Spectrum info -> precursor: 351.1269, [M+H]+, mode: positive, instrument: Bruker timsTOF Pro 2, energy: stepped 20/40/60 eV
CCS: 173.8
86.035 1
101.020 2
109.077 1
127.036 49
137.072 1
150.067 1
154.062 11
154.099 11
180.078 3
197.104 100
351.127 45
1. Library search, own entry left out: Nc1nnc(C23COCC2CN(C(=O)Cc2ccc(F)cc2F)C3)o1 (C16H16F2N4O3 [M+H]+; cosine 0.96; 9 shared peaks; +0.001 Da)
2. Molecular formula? C16H16F2N4O3
3. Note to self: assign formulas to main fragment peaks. 127.036 C7H5F2+
4. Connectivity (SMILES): Nc1nnc(C23COCC2CN(C(=O)Cc2c(F)cccc2F)C3)o1
